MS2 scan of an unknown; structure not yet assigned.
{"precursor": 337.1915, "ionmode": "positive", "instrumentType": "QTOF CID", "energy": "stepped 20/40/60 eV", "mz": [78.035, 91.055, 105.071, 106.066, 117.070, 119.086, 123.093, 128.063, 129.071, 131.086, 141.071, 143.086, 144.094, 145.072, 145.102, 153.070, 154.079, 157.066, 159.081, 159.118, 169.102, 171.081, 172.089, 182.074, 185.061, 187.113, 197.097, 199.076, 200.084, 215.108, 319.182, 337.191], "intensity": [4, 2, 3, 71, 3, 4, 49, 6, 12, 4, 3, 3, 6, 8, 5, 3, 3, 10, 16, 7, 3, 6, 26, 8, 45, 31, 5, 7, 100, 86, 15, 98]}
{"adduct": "[M+H]+", "formula": "C21H24N2O2", "smiles": "Cc1cc2c(cc1C)C1(CCO2)CC1C(=O)NC(C)c1ccccn1"}
